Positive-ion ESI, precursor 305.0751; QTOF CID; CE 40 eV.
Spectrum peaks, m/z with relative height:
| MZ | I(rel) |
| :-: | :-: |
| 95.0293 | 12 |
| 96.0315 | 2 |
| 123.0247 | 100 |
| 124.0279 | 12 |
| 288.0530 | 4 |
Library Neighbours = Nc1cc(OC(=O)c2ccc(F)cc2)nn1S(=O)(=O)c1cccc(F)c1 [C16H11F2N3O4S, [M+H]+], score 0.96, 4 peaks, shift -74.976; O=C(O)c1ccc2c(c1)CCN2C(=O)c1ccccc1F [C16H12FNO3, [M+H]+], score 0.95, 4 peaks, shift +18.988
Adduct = [M+H]+
Candidate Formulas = C15H13FN2O2S (-1.2 ppm), C10H16N4O3S2 (+4.7 ppm), C9H18ClFN2O4S (+6.0 ppm); 67 CHNOPSFCl formulas within 10 ppm
Formula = C15H13FN2O2S
Fragments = 123.0247 C7H4FO+; 95.0293 C6H4F+
Smiles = NC(=O)c1c(NC(=O)c2ccccc2F)sc2c1CCC2
